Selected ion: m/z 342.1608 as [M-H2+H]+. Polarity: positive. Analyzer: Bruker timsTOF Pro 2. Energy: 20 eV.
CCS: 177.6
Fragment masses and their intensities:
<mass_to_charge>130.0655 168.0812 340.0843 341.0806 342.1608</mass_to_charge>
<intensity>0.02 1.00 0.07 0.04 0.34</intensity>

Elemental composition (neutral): C22H21N3O
Peak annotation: 168.0812 C12H10N+
functional_groups: amide, aniline nitrogen, benzene ring, pyridine
What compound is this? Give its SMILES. n1ccccc1C(NC(=O)CN1CCc2ccccc21)c1ccccc1
Which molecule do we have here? 2-(2,3-dihydro-1H-indol-1-yl)-N-[phenyl(pyridin-2-yl)methyl]acetamide
